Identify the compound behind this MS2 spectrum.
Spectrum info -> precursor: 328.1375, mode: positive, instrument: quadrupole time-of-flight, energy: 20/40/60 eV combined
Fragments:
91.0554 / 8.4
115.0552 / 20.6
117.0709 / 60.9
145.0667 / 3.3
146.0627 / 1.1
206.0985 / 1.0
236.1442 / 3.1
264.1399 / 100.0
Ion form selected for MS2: [M+H]+
Proposed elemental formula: C19H21NO2S
Structure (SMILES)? S(C)(=O)Cc1cccc(NC(=O)C2(c3ccccc3)CC2)c1C
